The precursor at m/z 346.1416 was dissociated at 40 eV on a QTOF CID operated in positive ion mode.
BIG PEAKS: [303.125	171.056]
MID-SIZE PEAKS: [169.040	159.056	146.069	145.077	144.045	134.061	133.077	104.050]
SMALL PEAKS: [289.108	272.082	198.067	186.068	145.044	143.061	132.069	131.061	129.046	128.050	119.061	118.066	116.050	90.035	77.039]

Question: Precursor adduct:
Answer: [M+H]+
Question: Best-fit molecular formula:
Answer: C18H15N7O
Question: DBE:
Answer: 15
Question: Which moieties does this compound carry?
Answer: amide, benzene ring, pyrazole
Question: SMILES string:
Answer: Cn1nnnc1-c1cccc(NC(=O)c2cnn(-c3ccccc3)c2)c1
